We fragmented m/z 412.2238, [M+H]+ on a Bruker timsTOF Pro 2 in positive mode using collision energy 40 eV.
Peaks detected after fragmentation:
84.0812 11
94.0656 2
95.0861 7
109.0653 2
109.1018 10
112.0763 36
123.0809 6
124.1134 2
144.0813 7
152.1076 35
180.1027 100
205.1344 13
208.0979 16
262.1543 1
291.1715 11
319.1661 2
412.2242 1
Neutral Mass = 411.2158
Precursor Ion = C23H30N3O4+
Fragments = 208.0979 C11H14NO3+; 205.1344 C12H17N2O+; 180.1027 C10H14NO2+; 152.1076 C9H14NO+; 112.0763 C6H10NO+
Diagnostic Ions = 84.0812 = tetrahydropyridinium (piperidine type)
Formula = C23H29N3O4
Rdbe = 11
Groups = amide, imide, benzene ring, piperidine
Name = 1-(2-{1,3-dioxo-2-azaspiro[4.5]decan-2-yl}acetyl)-N-phenylpiperidine-4-carboxamide
Smiles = c1(NC(=O)C2CCN(C(=O)CN3C(=O)CC4(CCCCC4)C3=O)CC2)ccccc1
